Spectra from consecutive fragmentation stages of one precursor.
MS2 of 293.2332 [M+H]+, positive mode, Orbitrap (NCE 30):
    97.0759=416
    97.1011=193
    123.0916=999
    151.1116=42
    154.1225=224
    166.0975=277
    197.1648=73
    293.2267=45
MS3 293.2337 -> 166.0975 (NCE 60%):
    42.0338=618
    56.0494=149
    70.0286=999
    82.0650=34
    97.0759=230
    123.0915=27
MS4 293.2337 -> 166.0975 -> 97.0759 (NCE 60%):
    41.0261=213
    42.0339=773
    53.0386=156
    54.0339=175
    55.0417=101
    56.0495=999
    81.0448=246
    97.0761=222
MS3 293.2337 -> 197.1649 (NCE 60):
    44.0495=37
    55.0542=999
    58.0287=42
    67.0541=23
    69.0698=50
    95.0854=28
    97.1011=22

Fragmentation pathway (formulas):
C16H29N4O+ -(C8H17N)-> C8H12N3O+ -(C3H3NO)-> C5H9N2+
C16H29N4O+ -(C5H8N2)-> C11H21N2O+
Formula: C16H28N4O
Smiles: Cc1c(C(C)NC(=O)N(C)CC2CCCCC2)cnn1C
